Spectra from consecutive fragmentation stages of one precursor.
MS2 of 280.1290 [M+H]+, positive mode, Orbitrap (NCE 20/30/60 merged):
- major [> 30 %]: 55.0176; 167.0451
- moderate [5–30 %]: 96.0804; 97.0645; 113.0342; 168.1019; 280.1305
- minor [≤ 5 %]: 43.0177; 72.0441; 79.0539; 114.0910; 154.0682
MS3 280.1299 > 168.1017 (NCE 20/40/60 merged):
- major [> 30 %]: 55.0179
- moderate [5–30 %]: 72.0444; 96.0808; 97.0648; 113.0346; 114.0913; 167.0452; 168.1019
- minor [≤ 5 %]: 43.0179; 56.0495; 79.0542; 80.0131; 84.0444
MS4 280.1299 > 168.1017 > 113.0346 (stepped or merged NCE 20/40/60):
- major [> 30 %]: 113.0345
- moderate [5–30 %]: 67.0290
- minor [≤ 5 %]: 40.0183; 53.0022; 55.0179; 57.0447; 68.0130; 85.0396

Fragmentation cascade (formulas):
C13H18N3O4+ -(C4H4N2O2)-> C9H14NO2+
{"formula": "C13H17N3O4", "smiles": "O=C(CCn1[nH]c(=O)ccc1=O)N1CCC2CC2(O)C1"}
